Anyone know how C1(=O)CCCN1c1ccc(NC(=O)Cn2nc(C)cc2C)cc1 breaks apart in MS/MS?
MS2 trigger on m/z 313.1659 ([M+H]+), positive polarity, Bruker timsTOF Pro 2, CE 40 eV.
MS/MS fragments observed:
> 30 %: 109.0765
5–30 %: 189.1021 97.0767 79.0545 68.0500
≤ 5 %: 161.0726
